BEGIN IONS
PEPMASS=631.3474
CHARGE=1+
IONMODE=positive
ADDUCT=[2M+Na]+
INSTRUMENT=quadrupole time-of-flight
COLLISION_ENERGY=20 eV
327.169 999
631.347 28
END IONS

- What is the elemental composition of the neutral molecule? C17H24N2O3
